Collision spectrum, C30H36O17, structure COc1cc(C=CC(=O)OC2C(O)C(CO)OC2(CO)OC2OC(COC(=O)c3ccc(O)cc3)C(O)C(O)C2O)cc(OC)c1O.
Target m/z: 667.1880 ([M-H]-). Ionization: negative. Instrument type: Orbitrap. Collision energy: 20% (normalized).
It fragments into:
SMALL PEAKS: 443.1190 [C19H23O12-]	367.1037 [C17H19O9-]	299.0774 [C13H15O8-]	223.0605 [C11H11O5-]	137.0238 [C7H5O3-]. MID-SIZE PEAKS: 667.1886 [C30H35O17-]	461.1300 [C19H25O13-]	191.0341 [C10H7O4-]. BIG PEAKS: 205.0499 [C11H9O4-].
